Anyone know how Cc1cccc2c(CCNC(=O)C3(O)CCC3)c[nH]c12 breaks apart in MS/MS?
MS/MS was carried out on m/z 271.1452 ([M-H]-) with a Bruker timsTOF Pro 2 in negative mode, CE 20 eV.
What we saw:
86.025 8 C3H4NO2-
97.029 25 C5H5O2-
110.061 55 C6H8NO-
114.056 37 C5H8NO2-
130.066 2 C9H8N-
173.108 38 C11H13N2-
215.119 37 C13H15N2O-
243.114 35 C14H15N2O2-
243.152 5 C15H19N2O-
271.145 100 C16H19N2O2-
CCS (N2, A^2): 174.9
